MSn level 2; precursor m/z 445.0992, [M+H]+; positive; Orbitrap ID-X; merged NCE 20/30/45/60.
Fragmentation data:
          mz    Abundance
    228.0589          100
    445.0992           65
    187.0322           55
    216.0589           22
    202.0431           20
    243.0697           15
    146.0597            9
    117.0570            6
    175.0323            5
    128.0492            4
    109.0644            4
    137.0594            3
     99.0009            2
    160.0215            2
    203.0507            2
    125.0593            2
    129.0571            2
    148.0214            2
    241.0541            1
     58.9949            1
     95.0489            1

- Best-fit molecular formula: C20H20N4O4S2
- Output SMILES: COc1ccc(OC)c(S(=O)(=O)NCc2c(-c3ccccc3)nc3sc(C)nn23)c1
- State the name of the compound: 2,5-DIMETHOXY-N-({2-METHYL-6-PHENYLIMIDAZO[2,1-B][1,3,4]THIADIAZOL-5-YL}METHYL)BENZENE-1-SULFONAMIDE
